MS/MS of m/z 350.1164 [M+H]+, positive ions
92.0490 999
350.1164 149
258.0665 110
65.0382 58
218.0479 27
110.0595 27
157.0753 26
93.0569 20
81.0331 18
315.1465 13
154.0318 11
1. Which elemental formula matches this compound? C19H16ClN5
2. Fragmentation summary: 258.0665 C13H11ClN4+, 92.0490 C6H6N+
3. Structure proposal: Cc1cc(NCc2cccnc2)n2ncc(-c3ccc(Cl)cc3)c2n1
4. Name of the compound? 3-(4-chlorophenyl)-5-methyl-N-(pyridin-3-ylmethyl)pyrazolo[1,5-a]pyrimidin-7-amine
5. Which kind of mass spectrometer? Orbitrap ID-X
6. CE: NCE 45
